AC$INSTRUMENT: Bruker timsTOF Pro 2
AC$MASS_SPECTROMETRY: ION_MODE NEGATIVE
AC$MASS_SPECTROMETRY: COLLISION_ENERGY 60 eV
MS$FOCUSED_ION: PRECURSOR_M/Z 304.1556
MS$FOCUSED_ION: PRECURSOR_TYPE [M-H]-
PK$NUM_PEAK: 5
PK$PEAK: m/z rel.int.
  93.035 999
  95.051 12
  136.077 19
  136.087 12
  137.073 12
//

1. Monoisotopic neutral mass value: 305.1627
2. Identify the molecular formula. C17H23NO4
3. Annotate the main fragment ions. 93.035 C6H5O-
4. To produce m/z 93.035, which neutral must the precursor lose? C11H17NO3
5. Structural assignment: O=C(O)c1ccccc1OCCN1CC2CCC(O)CC2C1
